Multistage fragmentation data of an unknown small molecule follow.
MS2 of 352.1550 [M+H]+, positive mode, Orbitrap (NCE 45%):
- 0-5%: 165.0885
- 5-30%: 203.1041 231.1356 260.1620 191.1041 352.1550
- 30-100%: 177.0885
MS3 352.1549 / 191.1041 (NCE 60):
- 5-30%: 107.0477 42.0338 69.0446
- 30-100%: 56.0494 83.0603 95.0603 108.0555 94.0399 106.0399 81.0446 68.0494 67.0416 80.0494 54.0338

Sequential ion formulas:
C14H22N7O2S+, minus C6H11NO2S gives C8H11N6+
FORMULA	C14H21N7O2S
SMILES	c1cn[nH]c1-c1nnc(N2CCC(N3CCCS3(=O)=O)CC2)n1C
